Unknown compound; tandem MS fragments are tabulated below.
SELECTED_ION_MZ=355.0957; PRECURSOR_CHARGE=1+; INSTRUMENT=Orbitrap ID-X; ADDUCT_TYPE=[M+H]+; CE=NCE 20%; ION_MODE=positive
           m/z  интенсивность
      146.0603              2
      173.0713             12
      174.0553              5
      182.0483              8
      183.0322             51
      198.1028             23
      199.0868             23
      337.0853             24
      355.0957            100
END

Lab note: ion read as [M+H]+, so M = 355.0957 - 1.0073 = 354.0884 Da.
Mass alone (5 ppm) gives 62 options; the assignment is C18H15ClN4O2, error +0.2 ppm, RDBE 13.
Observed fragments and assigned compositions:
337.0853 C18H14ClN4O+, loss of water (H2O)
199.0868 C12H11N2O+, loss of C6H5ClN2O
198.1028 C12H12N3+, loss of C6H4ClNO2
183.0322 C8H8ClN2O+, loss of C10H8N2O
182.0483 C8H9ClN3+, loss of C10H7NO2
173.0713 C10H9N2O+, loss of C8H7ClN2O
Candidate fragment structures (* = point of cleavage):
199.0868 *CCNC(=O)c1ccc2ccccc2n1
183.0322 *CCNC(=O)c1cccnc1Cl
173.0713 *NC(=O)c1ccc2ccccc2n1
Our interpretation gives N-(2-{[(2-chloro-3-pyridinyl)carbonyl]amino}ethyl)-2-quinolinecarboxamide (C18H15ClN4O2): O=C(NCCNC(=O)c1cccnc1Cl)c1ccc2ccccc2n1
